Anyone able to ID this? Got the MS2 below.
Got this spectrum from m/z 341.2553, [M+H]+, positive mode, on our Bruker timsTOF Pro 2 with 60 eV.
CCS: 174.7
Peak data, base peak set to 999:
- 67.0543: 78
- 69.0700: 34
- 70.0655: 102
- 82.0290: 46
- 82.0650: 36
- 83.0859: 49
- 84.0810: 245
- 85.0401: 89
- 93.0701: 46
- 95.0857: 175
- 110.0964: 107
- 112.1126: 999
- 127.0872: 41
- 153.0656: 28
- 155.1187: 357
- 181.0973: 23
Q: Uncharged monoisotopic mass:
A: 340.2474
Q: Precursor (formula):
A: C17H33N4O3+
Q: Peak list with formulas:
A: 155.1187 C8H15N2O+; 112.1126 C7H14N+; 84.0810 C5H10N+
Q: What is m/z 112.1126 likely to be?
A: C7H14N+
Q: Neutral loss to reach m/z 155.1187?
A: C9H18N2O2
Q: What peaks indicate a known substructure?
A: 84.0810 = tetrahydropyridinium (piperidine type)
Q: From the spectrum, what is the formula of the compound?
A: C17H32N4O3
Q: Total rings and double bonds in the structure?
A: 4
Q: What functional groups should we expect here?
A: amide; methoxy; secondary amine; urea; piperidine
Q: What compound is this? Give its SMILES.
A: C(CC(=O)N1CCC(NC(=O)NCC2CCCCCN2)CC1)OC
